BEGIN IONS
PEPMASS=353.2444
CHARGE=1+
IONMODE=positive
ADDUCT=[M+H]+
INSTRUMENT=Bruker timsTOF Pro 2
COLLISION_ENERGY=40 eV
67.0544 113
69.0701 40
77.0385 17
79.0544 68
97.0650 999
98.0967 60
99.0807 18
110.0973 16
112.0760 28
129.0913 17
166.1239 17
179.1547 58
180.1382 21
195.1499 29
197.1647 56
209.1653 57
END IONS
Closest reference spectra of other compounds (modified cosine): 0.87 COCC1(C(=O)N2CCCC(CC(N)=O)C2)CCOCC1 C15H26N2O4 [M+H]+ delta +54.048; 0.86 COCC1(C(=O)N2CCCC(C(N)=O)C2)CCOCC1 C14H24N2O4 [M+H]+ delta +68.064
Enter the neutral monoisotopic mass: 352.2362
Formula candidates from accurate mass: C17H37O5P (-2.1 ppm), C18H37ClO4 (-2.6 ppm), C19H32N2O4 (+2.6 ppm), C24H32O2 (-8.8 ppm); 25 CHNOPSFCl formulas within 10 ppm
Provide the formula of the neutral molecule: C19H32N2O4
What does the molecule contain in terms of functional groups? amide; lactam; methoxy; piperidine
2D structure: COCC1(C(=O)N2CCC(CN3CCCCC3=O)CC2)CCOCC1
